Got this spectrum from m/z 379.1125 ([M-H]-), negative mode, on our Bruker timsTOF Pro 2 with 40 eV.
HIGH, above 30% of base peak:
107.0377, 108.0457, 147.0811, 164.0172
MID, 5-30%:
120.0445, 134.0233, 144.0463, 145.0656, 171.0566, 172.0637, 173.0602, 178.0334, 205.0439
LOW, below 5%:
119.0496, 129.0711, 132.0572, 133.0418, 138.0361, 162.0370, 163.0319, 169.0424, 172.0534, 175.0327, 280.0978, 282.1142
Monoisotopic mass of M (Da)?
380.1195
Which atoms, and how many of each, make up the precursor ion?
C21H19N2O3S-
Which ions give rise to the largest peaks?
147.0811 C10H11O-; 108.0457 C6H6NO-; 107.0377 C6H5NO-
Interpret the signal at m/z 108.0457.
C6H6NO-
Determine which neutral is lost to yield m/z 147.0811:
C11H8N2O2S
Empirical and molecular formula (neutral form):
C21H20N2O3S
Sum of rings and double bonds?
13
Structural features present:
amide; benzene ring; thiazole
In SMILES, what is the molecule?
O=C(CC1CCOc2ccccc21)Nc1cccc(OCc2cscn2)c1
